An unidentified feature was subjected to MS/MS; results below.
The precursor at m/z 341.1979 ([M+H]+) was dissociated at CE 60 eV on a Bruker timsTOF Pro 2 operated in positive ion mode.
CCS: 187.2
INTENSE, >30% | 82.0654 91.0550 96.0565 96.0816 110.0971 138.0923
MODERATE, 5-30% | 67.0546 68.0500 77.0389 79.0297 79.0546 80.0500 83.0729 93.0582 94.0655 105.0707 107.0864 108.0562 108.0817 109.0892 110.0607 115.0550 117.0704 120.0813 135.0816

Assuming [M+H]+, subtracting the adduct gives 341.1979 - 1.0073 = 340.1906 Da for the neutral.
A 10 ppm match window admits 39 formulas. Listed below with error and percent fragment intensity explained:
C16H25FN4O3 -1.3 ppm, 100%
C19H24N4O2 +2.1 ppm, 100%
C12H21FN10O +6.6 ppm, 100%
C16H28N4O2S -7.9 ppm, 100%
Result: C19H24N4O2 (+2.1 ppm, RDBE 10). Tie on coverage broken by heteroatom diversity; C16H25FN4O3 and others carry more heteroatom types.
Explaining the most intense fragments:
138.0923 C8H12NO+, loss of C11H13N3O
110.0971 C7H12N+, loss of C12H13N3O2
96.0816 C6H10N+, loss of C13H15N3O2
96.0565 C4H6N3+, loss of C15H19NO2
91.0550 C7H7+, loss of C12H18N4O2
83.0729 C5H9N+, loss of C14H16N3O2
82.0654 C5H8N+, loss of C14H17N3O2
Assign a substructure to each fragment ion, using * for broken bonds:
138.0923 *CCN1CCC(C(*)=O)CC1
110.0971 *CCN1CCC(*)CC1
96.0816 *CN1CCC(*)CC1
96.0565 *Nc1ncccn1
Everything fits Cc1cccc(OCCN2CCC(C(=O)Nc3ncccn3)CC2)c1, a C19H24N4O2 molecule.
